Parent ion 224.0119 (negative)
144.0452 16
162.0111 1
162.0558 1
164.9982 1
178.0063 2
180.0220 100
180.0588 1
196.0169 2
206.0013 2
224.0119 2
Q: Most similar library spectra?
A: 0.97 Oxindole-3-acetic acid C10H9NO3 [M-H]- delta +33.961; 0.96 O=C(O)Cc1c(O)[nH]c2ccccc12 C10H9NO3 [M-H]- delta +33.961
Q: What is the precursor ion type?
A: [M-H]-
Q: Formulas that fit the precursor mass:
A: C10H8ClNO3 (-0.4 ppm), C8H10ClF2NS (+0.5 ppm), C6H6F3N3OS (+3.6 ppm), C11H3F4N (-4.4 ppm); 9 CHNOPSFCl formulas within 5 ppm
Q: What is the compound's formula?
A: C10H8ClNO3
Q: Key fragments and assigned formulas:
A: 180.0220 C9H7ClNO-, 144.0452 C9H6NO-
Q: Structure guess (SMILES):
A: O=C(O)CC1C(=O)Nc2ccc(Cl)cc21
Q: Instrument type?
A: Orbitrap ID-X
Q: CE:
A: NCE 30
